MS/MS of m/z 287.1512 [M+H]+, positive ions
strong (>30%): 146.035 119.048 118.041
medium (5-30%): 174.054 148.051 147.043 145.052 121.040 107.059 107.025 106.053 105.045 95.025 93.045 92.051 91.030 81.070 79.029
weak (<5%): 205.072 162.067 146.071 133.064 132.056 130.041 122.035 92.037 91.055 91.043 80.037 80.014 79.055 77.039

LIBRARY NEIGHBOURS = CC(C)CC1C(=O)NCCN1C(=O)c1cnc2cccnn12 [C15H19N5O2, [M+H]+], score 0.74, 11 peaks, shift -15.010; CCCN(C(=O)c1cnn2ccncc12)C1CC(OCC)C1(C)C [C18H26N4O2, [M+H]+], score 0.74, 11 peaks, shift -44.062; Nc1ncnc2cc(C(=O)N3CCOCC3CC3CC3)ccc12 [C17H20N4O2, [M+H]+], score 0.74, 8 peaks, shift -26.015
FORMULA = C15H18N4O2
SMILES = C1CN(C(=O)c2cnn3ccncc23)C2(CCCC2)CO1
INSTRUMENT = Bruker timsTOF Pro 2
COLLISION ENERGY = 60 eV
